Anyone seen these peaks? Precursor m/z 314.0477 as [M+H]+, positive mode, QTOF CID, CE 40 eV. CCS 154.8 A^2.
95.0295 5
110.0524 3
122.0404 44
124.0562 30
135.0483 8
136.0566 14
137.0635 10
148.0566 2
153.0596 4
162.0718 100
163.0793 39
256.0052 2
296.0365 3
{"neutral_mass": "313.0396", "formula": "C11H11F4NO3S", "fragments": "296.0365 C11H10F4NO2S+, 163.0793 C10H10FN+, 162.0718 C10H9FN+, 137.0635 C8H8FN+, 124.0562 C7H7FN+, 122.0404 C7H5FN+, 95.0295 C6H4F+", "neutral_losses": "H2O (water) to 296.0365", "name": "(3S)-1-(4-fluoro-2-trifluoromethanesulfonylphenyl)pyrrolidin-3-ol", "smiles": "O=S(=O)(c1cc(F)ccc1N1CCC(O)C1)C(F)(F)F"}
